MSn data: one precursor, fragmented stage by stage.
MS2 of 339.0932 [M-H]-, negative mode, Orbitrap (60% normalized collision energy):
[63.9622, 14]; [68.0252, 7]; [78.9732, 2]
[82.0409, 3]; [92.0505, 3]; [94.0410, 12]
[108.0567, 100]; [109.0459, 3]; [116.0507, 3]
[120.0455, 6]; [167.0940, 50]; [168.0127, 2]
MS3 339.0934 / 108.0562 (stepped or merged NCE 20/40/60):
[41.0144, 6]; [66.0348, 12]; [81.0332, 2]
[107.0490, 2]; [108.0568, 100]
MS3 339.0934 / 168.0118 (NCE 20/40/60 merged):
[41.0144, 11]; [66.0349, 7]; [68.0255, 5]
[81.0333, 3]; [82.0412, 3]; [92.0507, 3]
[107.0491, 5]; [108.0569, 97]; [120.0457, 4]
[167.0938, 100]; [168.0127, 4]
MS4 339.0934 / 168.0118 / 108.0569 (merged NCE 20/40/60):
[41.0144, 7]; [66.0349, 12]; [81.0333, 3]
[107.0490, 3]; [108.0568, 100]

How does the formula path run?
C14H16FN4O3S-, minus C9H10FNO3S gives C5H6N3-
C14H16FN4O3S-, minus C7H10FN3O gives C7H6NO2S-
Assigned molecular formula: C14H17FN4O3S. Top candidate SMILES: O=S(=O)(Cc1ccccc1F)NCC1CCC(c2ncn[nH]2)O1.
